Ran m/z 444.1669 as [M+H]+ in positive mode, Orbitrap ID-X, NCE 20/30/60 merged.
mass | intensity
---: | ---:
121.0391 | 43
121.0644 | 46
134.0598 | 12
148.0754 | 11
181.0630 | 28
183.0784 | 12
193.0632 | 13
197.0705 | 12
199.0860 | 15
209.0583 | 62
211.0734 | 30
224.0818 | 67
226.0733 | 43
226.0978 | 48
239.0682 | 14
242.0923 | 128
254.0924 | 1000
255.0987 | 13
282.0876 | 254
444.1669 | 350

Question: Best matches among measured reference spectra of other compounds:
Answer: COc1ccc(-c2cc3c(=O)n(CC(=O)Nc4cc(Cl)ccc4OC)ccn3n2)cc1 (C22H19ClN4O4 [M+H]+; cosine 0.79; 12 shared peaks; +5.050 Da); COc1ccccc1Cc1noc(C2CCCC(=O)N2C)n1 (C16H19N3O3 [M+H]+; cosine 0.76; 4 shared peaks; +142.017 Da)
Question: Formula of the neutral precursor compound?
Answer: C24H21N5O4
Question: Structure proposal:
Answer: CCOc1cccc(-c2noc(Cn3ccn4nc(-c5cccc(OC)c5)cc4c3=O)n2)c1
Question: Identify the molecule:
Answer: 5-{[3-(3-ETHOXYPHENYL)-1,2,4-OXADIAZOL-5-YL]METHYL}-2-(3-METHOXYPHENYL)-4H,5H-PYRAZOLO[1,5-A]PYRAZIN-4-ONE
